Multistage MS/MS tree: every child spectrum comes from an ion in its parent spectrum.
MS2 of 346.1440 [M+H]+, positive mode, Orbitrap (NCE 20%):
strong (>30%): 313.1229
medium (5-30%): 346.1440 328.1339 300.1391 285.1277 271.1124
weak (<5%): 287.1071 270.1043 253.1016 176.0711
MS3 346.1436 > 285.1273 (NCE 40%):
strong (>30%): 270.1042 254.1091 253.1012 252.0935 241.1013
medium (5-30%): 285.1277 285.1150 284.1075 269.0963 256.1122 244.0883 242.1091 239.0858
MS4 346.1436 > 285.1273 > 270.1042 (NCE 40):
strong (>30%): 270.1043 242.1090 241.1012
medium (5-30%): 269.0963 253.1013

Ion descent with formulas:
C22H20NO3+ -(CH3NO2)-> C21H17O+ -(CH3)-> C20H14O+
Q: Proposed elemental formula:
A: C22H19NO3
Q: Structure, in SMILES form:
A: COc1ccc(C=CC(=O)NO)c(-c2ccc(-c3ccccc3)cc2)c1
Q: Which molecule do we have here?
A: HDAC8-IN-1
